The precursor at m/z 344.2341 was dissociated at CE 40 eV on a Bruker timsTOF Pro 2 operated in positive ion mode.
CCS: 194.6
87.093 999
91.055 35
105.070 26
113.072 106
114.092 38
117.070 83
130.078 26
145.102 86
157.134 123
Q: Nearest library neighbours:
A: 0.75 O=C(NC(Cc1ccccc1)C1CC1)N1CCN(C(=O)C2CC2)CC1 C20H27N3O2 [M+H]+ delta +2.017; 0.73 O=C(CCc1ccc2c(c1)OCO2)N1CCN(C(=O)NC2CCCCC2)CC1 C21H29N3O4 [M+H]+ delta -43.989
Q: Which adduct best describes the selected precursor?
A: [M+H]+
Q: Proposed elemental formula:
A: C20H29N3O2
Q: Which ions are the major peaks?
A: 157.134 C8H17N2O+, 145.102 C11H13+, 117.070 C9H9+, 114.092 C6H12NO+, 113.072 C5H9N2O+, 91.055 C7H7+, 87.093 C4H11N2+
Q: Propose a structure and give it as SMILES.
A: N1(C(=O)NC2CC(C)(c3ccccc3)C2)CCN(C(=O)C(C)C)CC1
Q: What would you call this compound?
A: N-(3-methyl-3-phenylcyclobutyl)-4-(2-methylpropanoyl)piperazine-1-carboxamide
